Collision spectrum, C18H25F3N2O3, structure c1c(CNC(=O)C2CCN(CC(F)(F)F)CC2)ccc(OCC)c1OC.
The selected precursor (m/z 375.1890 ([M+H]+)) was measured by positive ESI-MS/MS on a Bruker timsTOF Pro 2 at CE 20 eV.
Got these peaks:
137.0603=11
165.0916=100
194.0792=9
375.1898=22
CCS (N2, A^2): 190.9
